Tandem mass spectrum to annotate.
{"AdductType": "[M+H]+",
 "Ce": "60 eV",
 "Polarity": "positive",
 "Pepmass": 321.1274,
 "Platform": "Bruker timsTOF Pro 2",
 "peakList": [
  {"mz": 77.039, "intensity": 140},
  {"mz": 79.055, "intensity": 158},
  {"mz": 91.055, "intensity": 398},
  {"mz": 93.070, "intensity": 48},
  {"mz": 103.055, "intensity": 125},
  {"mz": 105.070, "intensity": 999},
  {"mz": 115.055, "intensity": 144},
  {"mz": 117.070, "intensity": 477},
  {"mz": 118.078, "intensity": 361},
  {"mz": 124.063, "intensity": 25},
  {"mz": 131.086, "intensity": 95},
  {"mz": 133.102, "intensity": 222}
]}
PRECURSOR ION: C16H21N2O3S+
FORMULA: C16H20N2O3S
GROUPS: benzene ring
NAME: 2-cyclopropyl-5-({[4-(propan-2-yl)phenyl]methanesulfonyl}methyl)-1,3,4-oxadiazole
SMILES: CC(C)c1ccc(CS(=O)(=O)Cc2nnc(C3CC3)o2)cc1
